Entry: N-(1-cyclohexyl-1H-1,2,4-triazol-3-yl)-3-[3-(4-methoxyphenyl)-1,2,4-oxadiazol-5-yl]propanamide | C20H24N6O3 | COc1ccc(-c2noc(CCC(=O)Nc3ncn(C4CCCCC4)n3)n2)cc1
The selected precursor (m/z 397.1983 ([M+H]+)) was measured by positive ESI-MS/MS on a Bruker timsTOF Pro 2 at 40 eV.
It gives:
{85.051, 9} "C2H5N4+",{121.051, 19} "C5H5N4+",{139.062, 95} "C5H7N4O+",
{160.076, 6},{167.057, 100},{175.088, 5} "C10H11N2O+",
{203.082, 36} "C11H11N2O2+",{221.141, 10} "C11H17N4O+"
